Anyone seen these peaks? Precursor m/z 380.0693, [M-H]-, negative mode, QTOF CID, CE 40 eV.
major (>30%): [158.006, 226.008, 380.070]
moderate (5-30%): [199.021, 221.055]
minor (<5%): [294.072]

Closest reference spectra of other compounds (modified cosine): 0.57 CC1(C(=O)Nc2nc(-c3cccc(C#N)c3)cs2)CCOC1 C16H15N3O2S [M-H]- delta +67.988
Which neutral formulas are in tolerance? C12H20N3O7PS (+1.6 ppm), C17H14F3N3O2S (+1.8 ppm), C17H17F2N3OS2 (-4.0 ppm), C15H18ClF2NO6 (-6.5 ppm), C14H16Cl2F3N5 (+8.1 ppm); 157 CHNOPSFCl formulas within 10 ppm
Best-fit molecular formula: C17H14F3N3O2S
Product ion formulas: 226.008 C11H4N3OS-, 158.006 C9H4NS-
Propose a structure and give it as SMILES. N#Cc1ccc(-c2csc(NC(=O)C3(C(F)(F)F)CCOCC3)n2)cc1
